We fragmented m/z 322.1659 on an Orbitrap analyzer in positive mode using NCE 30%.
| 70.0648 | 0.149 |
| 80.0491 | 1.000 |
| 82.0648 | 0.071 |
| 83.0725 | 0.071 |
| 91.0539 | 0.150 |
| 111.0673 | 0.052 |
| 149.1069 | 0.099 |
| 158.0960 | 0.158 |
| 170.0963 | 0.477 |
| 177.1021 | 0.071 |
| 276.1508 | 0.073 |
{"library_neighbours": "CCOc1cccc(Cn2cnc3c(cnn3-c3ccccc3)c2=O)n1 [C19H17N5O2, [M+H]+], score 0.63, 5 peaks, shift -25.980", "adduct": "[M+H]+", "formula": "C18H19N5O", "fragments": "177.1021 C10H13N2O+; 149.1069 C9H13N2+; 82.0648 C5H8N+; 80.0491 C5H6N+; 70.0648 C4H8N+", "groups": "amide, benzene ring, pyrrolidine", "smiles": "c1ccn(CC(=O)N2CCC(n3cc(-c4ccccc4)nn3)C2)c1"}
